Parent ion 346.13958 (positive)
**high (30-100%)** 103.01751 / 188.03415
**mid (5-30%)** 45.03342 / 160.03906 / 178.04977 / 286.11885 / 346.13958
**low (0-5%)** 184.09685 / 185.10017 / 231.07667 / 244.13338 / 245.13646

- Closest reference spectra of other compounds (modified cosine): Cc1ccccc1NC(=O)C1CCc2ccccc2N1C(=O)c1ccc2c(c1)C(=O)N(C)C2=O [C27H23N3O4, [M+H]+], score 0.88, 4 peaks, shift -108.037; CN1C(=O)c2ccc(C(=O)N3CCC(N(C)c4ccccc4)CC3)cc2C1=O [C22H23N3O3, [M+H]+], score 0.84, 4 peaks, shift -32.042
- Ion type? [M+H]+
- Neutral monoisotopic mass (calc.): 345.1325
- Provide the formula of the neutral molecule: C17H19N3O5
- Annotation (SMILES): O=C1c2cc(C(=O)N3CCN(C(=O)COC)CC3)ccc2C(=O)N1C
- Which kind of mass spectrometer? Orbitrap ID-X
- Collision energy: merged NCE 20/30/60
